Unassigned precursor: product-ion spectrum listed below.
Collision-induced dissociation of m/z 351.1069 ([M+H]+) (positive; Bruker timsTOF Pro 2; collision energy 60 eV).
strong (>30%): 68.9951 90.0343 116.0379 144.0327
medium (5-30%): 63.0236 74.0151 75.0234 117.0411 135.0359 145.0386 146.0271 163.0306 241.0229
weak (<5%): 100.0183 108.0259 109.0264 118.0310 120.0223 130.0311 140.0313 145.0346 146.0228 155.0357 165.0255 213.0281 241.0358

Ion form [M+H]+; neutral M computed as 351.1069 - 1.0073 = 350.0996.
Got 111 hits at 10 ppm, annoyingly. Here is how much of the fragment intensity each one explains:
C11H11FN10O3 -1.0 ppm, 100%
C16H13F3N4O2 +1.6 ppm, 100%
C13H14F4N4O3 -1.7 ppm, 99%
C12H15N8O3P -2.4 ppm, 99%
C14H18F3N2O3P -3.1 ppm, 100%
The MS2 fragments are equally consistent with C16H13F3N4O2 and with C11H11FN10O3; C16H13F3N4O2 is the formula (+1.6 ppm, RDBE 11).
Subformula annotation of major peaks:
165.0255 C8H3F2N2+, loss of C8H11FN2O2
75.0234 C6H3+, loss of C10H11F3N4O2
68.9951 CF3+, loss of C15H14N4O2
Structural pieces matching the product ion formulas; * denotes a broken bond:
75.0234 *c1ccc(*)cc1
68.9951 *C(F)(F)F
ID: c1(C2CCCC2)noc(-c2ccc(-c3noc(C(F)(F)F)n3)cc2)n1  FORMULA: C16H13F3N4O2
